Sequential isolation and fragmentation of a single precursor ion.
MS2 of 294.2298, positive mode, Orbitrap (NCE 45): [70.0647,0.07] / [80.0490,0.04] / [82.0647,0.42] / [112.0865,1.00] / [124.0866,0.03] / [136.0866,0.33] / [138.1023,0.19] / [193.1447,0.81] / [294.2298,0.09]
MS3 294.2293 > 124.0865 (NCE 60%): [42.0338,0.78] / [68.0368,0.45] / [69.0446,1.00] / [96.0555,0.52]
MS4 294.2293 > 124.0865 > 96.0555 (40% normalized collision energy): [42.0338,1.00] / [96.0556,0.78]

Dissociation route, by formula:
C15H28N5O+ -(C9H18N2O)-> C6H10N3+ -(C2H4)-> C4H6N3+
ADDUCT	[M+H]+
FORMULA	C15H27N5O
SMILES	CCN(CC)C(=O)CN1CCN(c2nccn2CC)CC1
